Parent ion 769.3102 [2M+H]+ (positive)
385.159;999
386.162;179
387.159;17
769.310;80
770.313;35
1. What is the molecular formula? C21H24N2O3S
2. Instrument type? Bruker timsTOF Pro 2
3. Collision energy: 20 eV
4. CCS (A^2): 264.6
